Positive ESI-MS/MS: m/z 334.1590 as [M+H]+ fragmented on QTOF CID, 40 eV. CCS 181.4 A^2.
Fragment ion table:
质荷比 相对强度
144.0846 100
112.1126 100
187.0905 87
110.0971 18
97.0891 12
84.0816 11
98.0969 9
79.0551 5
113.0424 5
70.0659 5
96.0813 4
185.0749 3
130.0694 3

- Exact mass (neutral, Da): 333.1511
- Precursor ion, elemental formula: C17H24N3O2S+
- What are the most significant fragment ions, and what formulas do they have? 144.0846 C7H14NS+, 113.0424 C6H9S+, 112.1126 C7H14N+, 110.0971 C7H12N+, 98.0969 C6H12N+, 97.0891 C6H11N+, 84.0816 C5H10N+, 79.0551 C6H7+
- Propose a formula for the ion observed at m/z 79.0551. C6H7+
- Loss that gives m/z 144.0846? C10H10N2O2
- Molecular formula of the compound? C17H23N3O2S
- Translate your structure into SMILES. COc1ccccc1Cc1nnc(SCC2CCCN(C)C2)o1
